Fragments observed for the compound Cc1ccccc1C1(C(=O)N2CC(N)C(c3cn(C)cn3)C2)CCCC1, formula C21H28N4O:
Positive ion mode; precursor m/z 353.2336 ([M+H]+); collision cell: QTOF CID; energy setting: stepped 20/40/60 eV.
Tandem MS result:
67.055 0.030 C5H7+
77.039 0.026 C6H5+
79.054 0.031 C6H7+
103.055 0.024 C8H7+
105.071 1.000 C8H9+
109.077 0.089 C6H9N2+
117.071 0.021 C9H9+
121.077 0.033 C7H9N2+
150.104 0.147 C8H12N3+
159.118 0.463 C12H15+
167.130 0.077 C8H15N4+
353.235 0.737 C21H29N4O+
Ion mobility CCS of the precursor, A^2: 186.4
